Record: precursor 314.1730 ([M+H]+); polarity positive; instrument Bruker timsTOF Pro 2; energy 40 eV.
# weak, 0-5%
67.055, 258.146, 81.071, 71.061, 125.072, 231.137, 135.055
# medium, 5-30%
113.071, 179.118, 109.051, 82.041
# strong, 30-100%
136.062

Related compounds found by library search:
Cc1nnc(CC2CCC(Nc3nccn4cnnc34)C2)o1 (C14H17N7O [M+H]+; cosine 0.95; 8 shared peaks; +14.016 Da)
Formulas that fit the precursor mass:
C12H28FN3OS2 (-0.2 ppm), C13H28ClNO5 (+0.4 ppm), C15H19N7O (+2.0 ppm), C11H24FN3O6 (+2.6 ppm), C11H25ClFN5O2 (-7.5 ppm); 29 CHNOPSFCl formulas within 10 ppm
What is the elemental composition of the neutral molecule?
C15H19N7O
What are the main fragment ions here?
179.118 C10H15N2O+; 136.062 C5H6N5+; 113.071 C5H9N2O+; 67.055 C5H7+
Q: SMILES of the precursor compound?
CCc1nnc(CC2CCC(Nc3nccn4cnnc34)C2)o1
